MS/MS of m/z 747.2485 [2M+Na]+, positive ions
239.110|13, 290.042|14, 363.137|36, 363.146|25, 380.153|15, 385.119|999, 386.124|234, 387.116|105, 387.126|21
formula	C18H22N2O4S
precursor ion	C36H44N4NaO8S2+
fragments	385.119 C18H22N2NaO4S+
smiles	S(=O)(=O)(c1ccc2c(c1)CCN2C(=O)c1ccc(C)o1)N(CC)CC
name	N,N-diethyl-1-(5-methylfuran-2-carbonyl)-2,3-dihydro-1H-indole-5-sulfonamide
instrument	Bruker timsTOF Pro 2
collision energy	40 eV
ccs	265.1
